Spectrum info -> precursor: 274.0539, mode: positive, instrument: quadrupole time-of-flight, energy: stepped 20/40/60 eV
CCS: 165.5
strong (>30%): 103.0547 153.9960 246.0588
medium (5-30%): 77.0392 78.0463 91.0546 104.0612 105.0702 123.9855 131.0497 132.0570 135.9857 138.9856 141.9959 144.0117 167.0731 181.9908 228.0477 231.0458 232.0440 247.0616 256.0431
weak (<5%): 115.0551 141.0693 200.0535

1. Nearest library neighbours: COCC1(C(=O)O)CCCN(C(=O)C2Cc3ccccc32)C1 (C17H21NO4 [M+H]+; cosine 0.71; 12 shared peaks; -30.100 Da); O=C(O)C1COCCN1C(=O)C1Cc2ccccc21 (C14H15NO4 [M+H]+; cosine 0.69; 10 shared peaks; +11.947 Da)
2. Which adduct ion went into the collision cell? [M+H]+
3. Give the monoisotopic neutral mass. 273.0460
4. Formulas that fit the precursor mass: C14H11NO3S (+2.4 ppm), C10H10F2N3O2P (-4.6 ppm), C9H12ClN5OS (+5.5 ppm), C7H14ClFN3O3P (+7.7 ppm), C7H8FN7O2S (+8.1 ppm); 33 CHNOPSFCl formulas within 10 ppm
5. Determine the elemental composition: C14H11NO3S
6. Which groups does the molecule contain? carboxylic acid; amide; benzene ring; thiophene
7. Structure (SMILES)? O=C(O)c1csc(NC(=O)C2Cc3ccccc32)c1
